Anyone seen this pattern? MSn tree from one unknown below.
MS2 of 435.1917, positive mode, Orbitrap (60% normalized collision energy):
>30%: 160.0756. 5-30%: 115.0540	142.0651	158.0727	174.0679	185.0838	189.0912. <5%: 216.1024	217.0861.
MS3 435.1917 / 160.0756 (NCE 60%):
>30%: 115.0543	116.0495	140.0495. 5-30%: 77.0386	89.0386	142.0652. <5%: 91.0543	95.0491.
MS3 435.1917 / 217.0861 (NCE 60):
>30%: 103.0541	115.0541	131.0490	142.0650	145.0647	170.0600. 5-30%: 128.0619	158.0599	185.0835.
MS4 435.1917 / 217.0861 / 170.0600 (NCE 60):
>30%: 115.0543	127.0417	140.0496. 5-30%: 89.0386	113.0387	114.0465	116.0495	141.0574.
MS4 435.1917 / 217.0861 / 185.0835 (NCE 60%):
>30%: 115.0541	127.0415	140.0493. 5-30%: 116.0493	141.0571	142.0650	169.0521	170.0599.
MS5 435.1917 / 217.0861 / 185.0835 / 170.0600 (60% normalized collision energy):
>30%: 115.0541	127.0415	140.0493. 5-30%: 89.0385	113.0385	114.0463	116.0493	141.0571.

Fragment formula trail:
C25H27N2O5+, minus C15H17NO4 gives C10H10NO+
C25H27N2O5+, minus C12H14N2O2 gives C13H13O3+
Adduct: [M+H]+
Formula: C25H26N2O5
Smiles: COC(=O)CC1c2cc(OC)c(OC)cc2CCN1C(=O)c1cc(C)c2ccccc2n1
